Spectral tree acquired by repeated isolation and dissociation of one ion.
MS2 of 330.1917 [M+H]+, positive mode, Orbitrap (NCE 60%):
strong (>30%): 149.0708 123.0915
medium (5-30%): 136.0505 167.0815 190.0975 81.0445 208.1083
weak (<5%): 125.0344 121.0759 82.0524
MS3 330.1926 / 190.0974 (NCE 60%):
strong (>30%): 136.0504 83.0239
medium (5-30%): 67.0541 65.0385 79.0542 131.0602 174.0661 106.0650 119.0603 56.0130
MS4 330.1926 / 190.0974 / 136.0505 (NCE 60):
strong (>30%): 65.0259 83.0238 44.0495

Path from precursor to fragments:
C17H24N5O2+, minus C7H12N2O gives C10H12N3O+, minus C4H6 gives C6H6N3O+
Q: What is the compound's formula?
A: C17H23N5O2
Q: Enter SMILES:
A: Cn1nc(C2CCCOC2)cc1NC(=O)c1cnc2n1CCCC2
Q: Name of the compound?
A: N-[1-methyl-3-(oxan-3-yl)-1H-pyrazol-5-yl]-5H,6H,7H,8H-imidazo[1,2-a]pyridine-3-carboxamide
